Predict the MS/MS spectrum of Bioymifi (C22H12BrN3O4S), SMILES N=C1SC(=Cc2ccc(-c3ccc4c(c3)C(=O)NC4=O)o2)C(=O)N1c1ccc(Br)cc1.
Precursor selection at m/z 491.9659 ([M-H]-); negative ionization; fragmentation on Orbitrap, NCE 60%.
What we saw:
57.975 11 CNS-
78.918 34 Br-
194.956 100 C7H4BrN2-
